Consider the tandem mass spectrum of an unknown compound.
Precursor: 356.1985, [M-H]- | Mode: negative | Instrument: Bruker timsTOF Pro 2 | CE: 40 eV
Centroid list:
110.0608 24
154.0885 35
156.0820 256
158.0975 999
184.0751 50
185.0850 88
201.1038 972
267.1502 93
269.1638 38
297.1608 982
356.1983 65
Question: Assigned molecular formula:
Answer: C20H27N3O3
Question: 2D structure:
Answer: CCc1cccc2c(CC(=O)NC(CC(N)=O)C3CCOCC3)c[nH]c12
